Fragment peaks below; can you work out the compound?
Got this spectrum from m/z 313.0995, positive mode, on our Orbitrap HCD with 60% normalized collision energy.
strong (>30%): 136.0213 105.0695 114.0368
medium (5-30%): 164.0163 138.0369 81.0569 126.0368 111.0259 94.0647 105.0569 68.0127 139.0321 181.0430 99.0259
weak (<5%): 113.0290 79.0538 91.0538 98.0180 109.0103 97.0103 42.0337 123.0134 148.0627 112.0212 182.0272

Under [M+H]+, neutral M equals 313.0995 - 1.0073 = 312.0922 Da.
Accurate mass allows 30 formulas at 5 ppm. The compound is C17H16N2O2S (-3.3 ppm, 11 rings plus double bonds).
My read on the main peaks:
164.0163 C8H6NOS+, loss of C9H11NO
138.0369 C7H8NS+, loss of C10H9NO2
136.0213 C7H6NS+, loss of C10H11NO2
105.0695 C8H9+, loss of C9H8N2O2S
105.0569 C7H7N+, loss of C10H10NO2S
Fragment-to-structure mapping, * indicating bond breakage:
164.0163 *c1cc(-c2ccc(C)s2)no1
105.0695 *Cc1ccc(C)cc1
This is 2-(4-METHYLPHENYL)-N-[3-(5-METHYLTHIOPHEN-2-YL)-1,2-OXAZOL-5-YL]ACETAMIDE (C17H16N2O2S): Cc1ccc(CC(=O)Nc2cc(-c3ccc(C)s3)no2)cc1
